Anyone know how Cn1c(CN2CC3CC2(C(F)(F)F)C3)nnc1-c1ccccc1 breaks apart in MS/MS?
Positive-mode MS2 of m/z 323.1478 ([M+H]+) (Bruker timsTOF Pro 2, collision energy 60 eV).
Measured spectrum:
172.0875, 100 = C10H10N3+; 164.0685, 77 = C7H9F3N+; 160.0876, 52 = C9H10N3+; 118.0657, 92; 115.0358, 36 = C6H5F2+; 110.0217, 59; 104.0501, 18; 77.0394, 22 = C6H5+
CCS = 169.2
